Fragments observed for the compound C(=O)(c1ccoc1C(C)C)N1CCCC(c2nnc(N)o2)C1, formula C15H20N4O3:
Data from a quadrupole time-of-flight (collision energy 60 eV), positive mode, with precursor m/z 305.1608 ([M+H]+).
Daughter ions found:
77.039=21 79.054=84 81.034=15 81.070=48 91.055=25 94.042=56 95.013=5 109.029=23 109.065=30 119.050=10 122.037=41 137.060=100
CCS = 169.8
